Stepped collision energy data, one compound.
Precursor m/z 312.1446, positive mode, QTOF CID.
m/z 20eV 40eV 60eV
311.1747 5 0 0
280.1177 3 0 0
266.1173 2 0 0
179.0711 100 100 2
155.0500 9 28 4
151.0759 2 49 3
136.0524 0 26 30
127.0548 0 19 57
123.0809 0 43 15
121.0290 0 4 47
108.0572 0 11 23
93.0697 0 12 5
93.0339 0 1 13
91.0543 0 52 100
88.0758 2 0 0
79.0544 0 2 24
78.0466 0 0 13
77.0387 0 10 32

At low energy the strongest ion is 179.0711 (C10H11O3+), but at high energy 91.0543 (C7H7+) outgrows it.
{"adduct": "[M+H]+", "formula": "C15H21NO6", "smiles": "COCCN(CC(=O)O)C(=O)c1cc(OC)c(C)c(OC)c1", "name": "2-[1-(3,5-dimethoxy-4-methylphenyl)-N-(2-methoxyethyl)formamido]acetic acid"}
